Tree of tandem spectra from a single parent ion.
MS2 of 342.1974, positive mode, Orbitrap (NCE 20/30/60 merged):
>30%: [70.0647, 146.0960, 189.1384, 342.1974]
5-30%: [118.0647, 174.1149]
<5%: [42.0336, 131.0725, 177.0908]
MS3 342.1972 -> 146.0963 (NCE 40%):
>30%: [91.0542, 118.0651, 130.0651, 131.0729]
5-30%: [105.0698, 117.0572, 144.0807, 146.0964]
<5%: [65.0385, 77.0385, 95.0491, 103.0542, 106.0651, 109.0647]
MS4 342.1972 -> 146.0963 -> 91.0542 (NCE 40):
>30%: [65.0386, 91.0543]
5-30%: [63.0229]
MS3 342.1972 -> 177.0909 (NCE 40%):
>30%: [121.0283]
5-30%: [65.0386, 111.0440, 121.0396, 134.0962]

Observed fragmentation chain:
C20H25FN3O+ -(C10H13FN2O)-> C10H12N+ -(C3H5N)-> C7H7+
Ionization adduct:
[M+H]+
What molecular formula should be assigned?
C20H24FN3O
Structure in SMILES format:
Cc1ccccc1N1CCN(CCC(=O)Nc2ccc(F)cc2)CC1
